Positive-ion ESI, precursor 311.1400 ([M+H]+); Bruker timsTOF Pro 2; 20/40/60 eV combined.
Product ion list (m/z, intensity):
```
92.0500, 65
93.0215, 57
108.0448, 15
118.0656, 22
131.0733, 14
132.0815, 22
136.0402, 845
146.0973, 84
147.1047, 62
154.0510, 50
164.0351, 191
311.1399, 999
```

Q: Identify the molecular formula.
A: C18H18N2O3
Q: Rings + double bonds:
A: 11
Q: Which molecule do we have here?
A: methyl 6-(3-methyl-1,2,3,4-tetrahydroquinoline-1-carbonyl)pyridine-3-carboxylate
Q: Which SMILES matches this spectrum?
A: COC(=O)c1ccc(C(=O)N2CC(C)Cc3ccccc32)nc1
